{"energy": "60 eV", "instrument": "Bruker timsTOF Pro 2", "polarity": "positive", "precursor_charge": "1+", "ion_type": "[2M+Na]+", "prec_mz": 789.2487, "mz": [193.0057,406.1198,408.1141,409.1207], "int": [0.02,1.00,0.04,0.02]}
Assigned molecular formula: C20H21N3O3S
Fragment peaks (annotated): 406.1198 C20H21N3NaO3S+
